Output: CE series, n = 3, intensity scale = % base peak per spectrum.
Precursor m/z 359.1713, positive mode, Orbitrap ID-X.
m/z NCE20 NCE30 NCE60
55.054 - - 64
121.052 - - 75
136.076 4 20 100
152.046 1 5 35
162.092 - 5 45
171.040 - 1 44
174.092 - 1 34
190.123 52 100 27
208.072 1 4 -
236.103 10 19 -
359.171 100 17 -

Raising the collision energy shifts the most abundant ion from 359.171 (C18H23N4O4+) to 136.076 (C8H10NO+).
{"adduct": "[M+H]+", "fragments": "236.103 C11H14N3O3+, 190.123 C12H16NO+, 174.092 C11H12NO+, 162.092 C10H12NO+, 152.046 C6H6N3O2+, 136.076 C8H10NO+, 121.052 C7H7NO+, 55.054 C4H7+", "formula": "C18H22N4O4", "smiles": "COc1ccccc1N1CCC(NC(=O)c2cn(C)c(=O)[nH]c2=O)CC1"}
